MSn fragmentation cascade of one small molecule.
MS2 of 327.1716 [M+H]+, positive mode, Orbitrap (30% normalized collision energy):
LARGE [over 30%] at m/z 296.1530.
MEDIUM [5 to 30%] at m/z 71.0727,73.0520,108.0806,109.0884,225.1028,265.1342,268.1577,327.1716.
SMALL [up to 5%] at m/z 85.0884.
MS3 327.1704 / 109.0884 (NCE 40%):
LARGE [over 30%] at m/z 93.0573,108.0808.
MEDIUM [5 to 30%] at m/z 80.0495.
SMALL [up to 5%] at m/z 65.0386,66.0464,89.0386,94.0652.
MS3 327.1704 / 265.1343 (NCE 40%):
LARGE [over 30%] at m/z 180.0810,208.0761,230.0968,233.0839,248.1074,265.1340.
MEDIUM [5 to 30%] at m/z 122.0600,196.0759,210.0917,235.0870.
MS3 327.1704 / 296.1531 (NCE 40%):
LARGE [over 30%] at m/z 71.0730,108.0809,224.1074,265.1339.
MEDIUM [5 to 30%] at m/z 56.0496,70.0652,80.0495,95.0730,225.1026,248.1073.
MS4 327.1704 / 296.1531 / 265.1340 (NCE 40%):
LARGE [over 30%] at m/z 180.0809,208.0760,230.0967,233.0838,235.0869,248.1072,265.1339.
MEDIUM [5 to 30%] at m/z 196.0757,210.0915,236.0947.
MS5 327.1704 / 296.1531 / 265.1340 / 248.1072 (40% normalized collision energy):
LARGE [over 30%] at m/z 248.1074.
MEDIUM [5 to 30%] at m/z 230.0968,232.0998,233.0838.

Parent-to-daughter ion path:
C19H23N2O3+, minus C12H12NO3 gives C7H11N+
C19H23N2O3+, minus C2H6O2 gives C17H17N2O+
C19H23N2O3+, minus CH3O gives C18H20N2O2+, minus CH3O gives C17H17N2O+, minus H3N gives C17H14NO+
Q: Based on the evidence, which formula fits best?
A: C19H22N2O3
Q: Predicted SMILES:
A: CCC1=NC2CC3(C(=O)N(OC)c4ccccc43)C3CC1C2CO3
Q: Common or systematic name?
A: Humantenmine
Q: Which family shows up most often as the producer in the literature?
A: Gelsemiaceae
